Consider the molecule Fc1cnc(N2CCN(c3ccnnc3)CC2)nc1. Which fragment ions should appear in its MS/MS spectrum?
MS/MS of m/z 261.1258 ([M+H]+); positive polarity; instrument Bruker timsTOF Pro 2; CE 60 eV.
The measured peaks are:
{"peakList": [[77.014,133,"C4HN2+"],[78.035,141],[80.038,81,"C4H4N2+"],[81.046,102,"C4H5N2+"],[87.036,46],[93.045,76,"C5H5N2+"],[94.053,564],[97.021,999,"C4H2FN2+"],[98.041,74],[99.036,53,"C4H4FN2+"],[108.056,63,"C5H6N3+"],[114.047,97,"C4H5FN3+"],[115.031,67,"C7H3N2+"],[122.072,122,"C6H8N3+"],[124.031,88,"C5H3FN3+"],[126.047,119,"C5H5FN3+"],[138.047,78,"C6H5FN3+"],[140.063,78,"C6H7FN3+"],[150.047,136,"C7H5FN3+"],[151.054,147]]}
Collision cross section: 159.3
